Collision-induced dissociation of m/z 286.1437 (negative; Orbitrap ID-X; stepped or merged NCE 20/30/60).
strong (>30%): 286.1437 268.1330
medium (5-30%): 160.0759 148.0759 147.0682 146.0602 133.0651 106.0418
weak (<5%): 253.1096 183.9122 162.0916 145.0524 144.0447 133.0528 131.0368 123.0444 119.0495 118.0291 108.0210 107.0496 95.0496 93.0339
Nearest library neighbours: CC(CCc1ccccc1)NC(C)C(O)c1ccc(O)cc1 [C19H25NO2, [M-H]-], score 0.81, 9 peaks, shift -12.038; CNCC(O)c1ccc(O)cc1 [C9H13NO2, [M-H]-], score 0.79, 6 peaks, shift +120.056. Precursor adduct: [M-H]-. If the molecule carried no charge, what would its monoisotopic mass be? 287.1521. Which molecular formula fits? C17H21NO3. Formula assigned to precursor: C17H20NO3-. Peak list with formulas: 268.1330 C17H18NO2-; 146.0602 C9H8NO-; 106.0418 C7H6O-. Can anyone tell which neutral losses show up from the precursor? H2O (water) to 268.1330. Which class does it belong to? Benzene and substituted derivatives / Phenethylamines. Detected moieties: phenol; alcohol; secondary amine; benzene ring. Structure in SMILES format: CC(NCCc1ccc(O)cc1)C(O)c1ccc(O)cc1. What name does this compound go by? ritodrine.
